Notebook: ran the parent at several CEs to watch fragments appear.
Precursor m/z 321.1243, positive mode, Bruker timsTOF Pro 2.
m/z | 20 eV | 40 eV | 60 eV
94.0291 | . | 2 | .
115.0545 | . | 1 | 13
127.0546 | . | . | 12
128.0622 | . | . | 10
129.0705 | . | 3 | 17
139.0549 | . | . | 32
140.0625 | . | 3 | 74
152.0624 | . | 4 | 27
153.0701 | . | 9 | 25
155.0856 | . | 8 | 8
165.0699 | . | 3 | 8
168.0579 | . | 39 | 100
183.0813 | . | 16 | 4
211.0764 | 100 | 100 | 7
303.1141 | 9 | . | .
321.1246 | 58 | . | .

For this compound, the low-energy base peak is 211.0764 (C14H11O2+) and the high-energy base peak is 168.0579 (C12H8O+).
Ion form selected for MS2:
[M+H]+
Give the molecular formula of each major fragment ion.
211.0764 C14H11O2+; 183.0813 C13H11O+; 168.0579 C12H8O+; 153.0701 C12H9+; 152.0624 C12H8+; 140.0625 C11H8+; 139.0549 C11H7+
Top-ranked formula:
C19H16N2O3
Resolved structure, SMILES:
COc1ccc(C(=O)Nc2ncccc2O)cc1-c1ccccc1
